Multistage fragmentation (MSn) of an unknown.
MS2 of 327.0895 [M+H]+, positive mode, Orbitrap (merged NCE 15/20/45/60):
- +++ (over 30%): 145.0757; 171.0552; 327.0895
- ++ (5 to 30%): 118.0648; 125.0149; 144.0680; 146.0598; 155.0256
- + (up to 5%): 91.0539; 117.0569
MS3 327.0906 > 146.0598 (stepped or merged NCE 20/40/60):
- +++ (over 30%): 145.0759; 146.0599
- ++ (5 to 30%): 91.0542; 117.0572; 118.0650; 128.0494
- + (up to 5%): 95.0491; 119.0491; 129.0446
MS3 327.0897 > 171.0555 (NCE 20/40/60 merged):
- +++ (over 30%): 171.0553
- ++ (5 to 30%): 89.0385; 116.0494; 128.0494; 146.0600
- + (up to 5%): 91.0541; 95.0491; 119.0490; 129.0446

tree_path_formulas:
C18H16ClN2O2+ -(C9H8ClNO)-> C9H8NO+
C18H16ClN2O2+ -(C8H9ClO)-> C10H7N2O+
1. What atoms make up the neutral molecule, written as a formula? C18H15ClN2O2
2. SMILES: COc1ccc(Cl)cc1CC(=O)Nc1cncc2ccccc12
